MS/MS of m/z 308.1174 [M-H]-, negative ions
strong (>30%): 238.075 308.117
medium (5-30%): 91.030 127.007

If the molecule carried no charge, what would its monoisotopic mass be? 309.1244. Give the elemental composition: C15H20ClN3O2. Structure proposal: CCCC(=O)N1CCCCC1C(=O)Nc1ncccc1Cl. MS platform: Bruker timsTOF Pro 2. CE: 20/40/60 eV combined. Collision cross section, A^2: 172.6.
